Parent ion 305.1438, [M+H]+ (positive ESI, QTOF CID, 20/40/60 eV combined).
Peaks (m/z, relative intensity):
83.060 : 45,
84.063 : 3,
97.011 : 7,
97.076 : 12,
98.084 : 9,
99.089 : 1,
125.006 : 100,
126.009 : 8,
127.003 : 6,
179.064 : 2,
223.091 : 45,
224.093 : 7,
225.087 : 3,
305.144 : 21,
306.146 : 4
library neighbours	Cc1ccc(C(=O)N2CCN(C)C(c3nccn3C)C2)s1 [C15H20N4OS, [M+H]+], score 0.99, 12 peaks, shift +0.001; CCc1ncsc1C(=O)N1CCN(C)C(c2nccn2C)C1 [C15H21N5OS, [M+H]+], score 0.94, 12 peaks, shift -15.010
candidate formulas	C16H26Cl2O (+1.5 ppm), C15H20N4OS (+2.4 ppm), C9H20ClF3N6 (-8.2 ppm), C12H24N4OS2 (-8.6 ppm); 32 CHNOPSFCl formulas within 10 ppm
formula	C15H20N4OS
precursor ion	C15H21N4OS+
fragments	125.006 C6H5OS+; 97.076 C5H9N2+; 83.060 C4H7N2+
rdbe	8
smiles	Cc1ccsc1C(=O)N1CCN(C)C(c2nccn2C)C1
name	1-methyl-2-(1-methyl-1H-imidazol-2-yl)-4-(3-methylthiophene-2-carbonyl)piperazine
